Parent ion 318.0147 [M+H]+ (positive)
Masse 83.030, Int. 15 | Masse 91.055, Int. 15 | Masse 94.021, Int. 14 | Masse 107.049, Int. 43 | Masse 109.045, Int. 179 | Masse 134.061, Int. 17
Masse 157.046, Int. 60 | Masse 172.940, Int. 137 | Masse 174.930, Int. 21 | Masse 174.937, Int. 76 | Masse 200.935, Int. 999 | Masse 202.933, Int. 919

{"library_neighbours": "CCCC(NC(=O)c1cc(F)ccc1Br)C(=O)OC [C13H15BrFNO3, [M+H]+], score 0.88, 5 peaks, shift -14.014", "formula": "C12H13BrFNO3", "fragments": "200.935 C7H3BrFO+; 172.940 C6H3BrF+; 109.045 C7H6F+", "groups": "carboxylic acid, amide, benzene ring, aryl fluoride, aryl bromide", "smiles": "CC(C)C(NC(=O)c1cc(Br)ccc1F)C(=O)O", "instrument": "Bruker timsTOF Pro 2", "collision_energy": "40 eV", "ccs": "159.1"}
